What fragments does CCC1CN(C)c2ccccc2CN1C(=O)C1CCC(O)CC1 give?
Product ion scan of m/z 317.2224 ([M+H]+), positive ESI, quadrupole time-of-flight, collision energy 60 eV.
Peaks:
    77.0384(13)
    79.0542(54)
    81.0699(100)
    91.0540(9)
    118.0650(10)
    120.0809(12)
    131.0734(10)
    132.0809(9)
    134.0968(18)
    144.0812(53)
    145.0879(34)
    158.0970(25)
